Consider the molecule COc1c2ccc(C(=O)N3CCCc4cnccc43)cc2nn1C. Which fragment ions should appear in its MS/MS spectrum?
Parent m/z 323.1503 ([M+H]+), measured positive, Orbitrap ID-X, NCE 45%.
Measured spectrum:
mass/charge: 120.044, 133.076, 135.092, 146.048, 161.071, 174.042, 179.082, 189.066, 308.127
Abundance: 0.024, 0.022, 0.026, 0.046, 0.084, 0.295, 0.133, 1.000, 0.173
